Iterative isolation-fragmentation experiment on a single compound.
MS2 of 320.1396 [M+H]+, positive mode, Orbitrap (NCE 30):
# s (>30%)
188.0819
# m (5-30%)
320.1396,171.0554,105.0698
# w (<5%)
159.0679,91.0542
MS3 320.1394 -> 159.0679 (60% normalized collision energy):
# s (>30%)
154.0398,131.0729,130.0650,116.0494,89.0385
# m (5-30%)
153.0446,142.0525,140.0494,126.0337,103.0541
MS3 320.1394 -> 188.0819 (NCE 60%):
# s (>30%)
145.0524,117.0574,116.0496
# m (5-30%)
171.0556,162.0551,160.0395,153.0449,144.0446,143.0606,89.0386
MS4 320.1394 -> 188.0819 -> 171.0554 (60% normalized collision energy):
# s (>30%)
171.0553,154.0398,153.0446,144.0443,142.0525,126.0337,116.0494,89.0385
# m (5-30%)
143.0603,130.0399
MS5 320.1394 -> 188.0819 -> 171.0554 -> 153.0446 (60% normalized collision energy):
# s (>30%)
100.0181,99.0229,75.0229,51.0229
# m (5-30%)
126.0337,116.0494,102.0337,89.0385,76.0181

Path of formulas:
C19H18N3O2+ -(C9H9N2O)-> C10H9NO+
C19H18N3O2+ -(C9H8O)-> C10H10N3O+ -(H3N)-> C10H7N2O+ -(H2O)-> C10H5N2+
Neutral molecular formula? C19H17N3O2
Q: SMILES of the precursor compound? O=C(CCc1ccccc1)NN=Cc1ccc2cccc(O)c2n1
Identified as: N'-((8-Hydroxy-2-quinolinyl)methylene)-3-phenylpropanohydrazide
